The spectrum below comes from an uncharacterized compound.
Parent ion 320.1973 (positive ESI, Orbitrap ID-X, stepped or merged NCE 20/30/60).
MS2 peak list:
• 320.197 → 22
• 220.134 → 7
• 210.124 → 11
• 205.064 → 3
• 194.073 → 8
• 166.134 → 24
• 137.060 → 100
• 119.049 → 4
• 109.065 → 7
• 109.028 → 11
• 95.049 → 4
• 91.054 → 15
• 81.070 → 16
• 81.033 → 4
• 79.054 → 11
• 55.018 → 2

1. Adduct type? [M+H]+
2. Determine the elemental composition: C17H25N3O3
3. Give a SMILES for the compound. CCCc1occc1C(=O)N1CCC(N2CCCNC2=O)CC1
